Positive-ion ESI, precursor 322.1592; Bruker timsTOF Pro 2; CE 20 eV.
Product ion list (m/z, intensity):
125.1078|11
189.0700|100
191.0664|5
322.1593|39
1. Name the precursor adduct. [M+H]+
2. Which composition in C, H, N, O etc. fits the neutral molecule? C16H23N3O2S
3. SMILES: C1CC2CN(S(=O)(=O)N3CCc4ccccc4C3)CCN2C1
4. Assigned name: 2-{octahydropyrrolo[1,2-a]pyrazine-2-sulfonyl}-1,2,3,4-tetrahydroisoquinoline
